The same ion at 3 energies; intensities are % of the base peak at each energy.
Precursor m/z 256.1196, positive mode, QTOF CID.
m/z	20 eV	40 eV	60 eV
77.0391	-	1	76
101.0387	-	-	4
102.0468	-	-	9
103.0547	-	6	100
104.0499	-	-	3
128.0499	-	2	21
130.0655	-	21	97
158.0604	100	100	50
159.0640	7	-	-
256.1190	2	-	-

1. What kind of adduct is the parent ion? [M+H]+
2. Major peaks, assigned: 158.0604 C10H8NO+, 130.0655 C9H8N+, 128.0499 C9H6N+, 77.0391 C6H5+
3. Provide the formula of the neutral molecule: C13H13N5O
4. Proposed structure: Cn1cnnc1NC(=O)c1cn(C)c2ccccc12
5. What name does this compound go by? 1-methyl-N-(4-methyl-4H-1,2,4-triazol-3-yl)-1H-indole-3-carboxamide
